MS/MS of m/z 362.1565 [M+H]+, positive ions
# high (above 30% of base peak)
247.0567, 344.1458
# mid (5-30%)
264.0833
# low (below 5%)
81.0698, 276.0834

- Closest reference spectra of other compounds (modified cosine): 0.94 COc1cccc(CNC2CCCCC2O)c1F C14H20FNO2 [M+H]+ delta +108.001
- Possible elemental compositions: C20H21F2NO3 (+0.8 ppm), C11H24FN3O9 (-1.2 ppm), C10H28ClN7OS2 (+1.9 ppm); 36 CHNOPSFCl formulas within 5 ppm
- What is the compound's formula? C20H21F2NO3
- Write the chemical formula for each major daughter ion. 344.1458 C20H20F2NO2+, 264.0833 C14H12F2NO2+, 247.0567 C14H9F2O2+
- Assigned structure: c1(-c2ccc(OC)cc2F)ccc(C(=O)NCCC2(O)CCC2)c(F)c1
- Which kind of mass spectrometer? Orbitrap ID-X
- Collision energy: 20% (normalized)
